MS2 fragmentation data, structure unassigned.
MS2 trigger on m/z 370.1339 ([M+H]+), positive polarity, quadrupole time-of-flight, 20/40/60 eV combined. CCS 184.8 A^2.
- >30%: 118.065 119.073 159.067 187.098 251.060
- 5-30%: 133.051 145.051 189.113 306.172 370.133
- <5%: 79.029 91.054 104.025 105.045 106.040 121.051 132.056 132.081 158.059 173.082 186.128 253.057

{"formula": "C18H19N5O2S", "smiles": "N#Cc1ccc(N2CCCC(S(=O)(=O)N3CCc4ccccc43)C2)nn1", "name": "6-[3-(2,3-dihydro-1H-indole-1-sulfonyl)piperidin-1-yl]pyridazine-3-carbonitrile"}
